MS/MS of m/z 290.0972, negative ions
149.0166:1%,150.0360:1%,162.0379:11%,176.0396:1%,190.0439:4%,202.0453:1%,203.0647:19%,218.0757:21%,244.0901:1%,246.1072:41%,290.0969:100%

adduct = [M-H]-
neutral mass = 291.1041
formula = C14H17N3O2S
precursor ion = C14H16N3O2S-
fragments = 246.1072 C13H16N3S-; 218.0757 C11H12N3S-; 203.0647 C11H11N2S-; 190.0439 C9H8N3S-
smiles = Cc1nc(NC(C)C(=O)O)c2c3c(sc2n1)CCCC3
instrument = Bruker timsTOF Pro 2
collision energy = stepped 20/40/60 eV
ccs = 174.1
